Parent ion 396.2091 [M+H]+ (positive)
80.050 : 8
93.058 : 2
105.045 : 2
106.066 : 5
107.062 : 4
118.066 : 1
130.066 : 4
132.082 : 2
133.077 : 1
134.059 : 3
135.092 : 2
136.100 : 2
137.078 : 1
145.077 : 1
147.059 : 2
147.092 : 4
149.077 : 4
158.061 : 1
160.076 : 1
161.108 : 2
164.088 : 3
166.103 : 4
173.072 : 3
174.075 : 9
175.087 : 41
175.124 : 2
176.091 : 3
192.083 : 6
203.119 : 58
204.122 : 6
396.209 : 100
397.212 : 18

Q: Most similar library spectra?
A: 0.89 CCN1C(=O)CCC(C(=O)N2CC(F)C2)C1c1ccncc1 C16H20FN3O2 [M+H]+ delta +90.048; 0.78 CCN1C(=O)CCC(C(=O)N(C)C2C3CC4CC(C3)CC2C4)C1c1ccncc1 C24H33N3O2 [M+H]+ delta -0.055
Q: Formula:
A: C23H26FN3O2
Q: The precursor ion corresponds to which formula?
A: C23H27FN3O2+
Q: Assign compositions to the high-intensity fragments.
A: 192.083 C11H11FNO+; 166.103 C10H13FN+; 149.077 C10H10F+; 134.059 C8H8NO+; 106.066 C7H8N+
Q: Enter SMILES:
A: CCN1C(=O)CCC(C(=O)N2CCc3cc(F)cc(C)c3C2)C1c1ccncc1
Q: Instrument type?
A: Bruker timsTOF Pro 2
Q: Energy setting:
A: 20/40/60 eV combined
Q: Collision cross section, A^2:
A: 190.9
